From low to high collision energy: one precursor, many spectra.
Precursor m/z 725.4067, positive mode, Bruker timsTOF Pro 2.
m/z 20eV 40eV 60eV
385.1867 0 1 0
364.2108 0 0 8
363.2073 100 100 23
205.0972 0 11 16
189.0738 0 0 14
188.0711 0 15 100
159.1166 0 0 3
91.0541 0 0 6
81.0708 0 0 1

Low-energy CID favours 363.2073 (C23H27N2O2+), whereas high-energy CID favours 188.0711 (C11H10NO2+).
ADDUCT: [2M+H]+
FORMULA: C23H26N2O2
NAME: 3-(2-oxopyrrolidin-1-yl)-N-[(1-phenylcyclopentyl)methyl]benzamide
SMILES: O=C(NCC1(c2ccccc2)CCCC1)c1cccc(N2CCCC2=O)c1
